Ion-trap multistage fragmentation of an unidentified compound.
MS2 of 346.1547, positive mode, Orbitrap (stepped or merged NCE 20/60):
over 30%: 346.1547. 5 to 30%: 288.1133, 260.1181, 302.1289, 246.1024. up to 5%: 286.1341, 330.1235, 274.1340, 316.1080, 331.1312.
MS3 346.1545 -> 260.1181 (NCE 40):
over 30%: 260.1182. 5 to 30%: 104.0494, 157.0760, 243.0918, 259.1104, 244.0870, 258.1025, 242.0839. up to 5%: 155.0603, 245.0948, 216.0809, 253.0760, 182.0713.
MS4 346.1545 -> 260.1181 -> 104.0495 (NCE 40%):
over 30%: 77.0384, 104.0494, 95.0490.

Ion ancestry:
C21H20N3O2+ -(C4H6O2)-> C17H14N3+
Q: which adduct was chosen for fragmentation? [M+H]+
Top-ranked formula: C21H19N3O2
2D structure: CCc1c(-c2ccccc2)nc(N)c(C#N)c1-c1ccc(O)c(OC)c1
